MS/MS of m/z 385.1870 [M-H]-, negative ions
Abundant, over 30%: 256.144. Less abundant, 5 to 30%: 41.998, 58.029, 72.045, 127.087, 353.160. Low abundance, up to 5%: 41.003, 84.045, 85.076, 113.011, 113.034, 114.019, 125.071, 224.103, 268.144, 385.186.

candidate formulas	C21H27FN4S (+0.6 ppm), C10H24F2N10O4 (-1.9 ppm), C16H31FO9 (-2.4 ppm), C20H26N4O4 (-2.9 ppm), C18H33F3OS2 (+4.6 ppm); 40 CHNOPSFCl formulas within 5 ppm
formula	C20H26N4O4
smiles	COC(=O)C(C)NC(=O)N1CCN(C(=O)CCc2c[nH]c3ccccc23)CC1
name	(S)-methyl 2-(4-(3-(1H-indol-3-yl)propanoyl)piperazine-1-carboxamido)propanoate
instrument	Orbitrap ID-X
collision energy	merged NCE 15/20/60
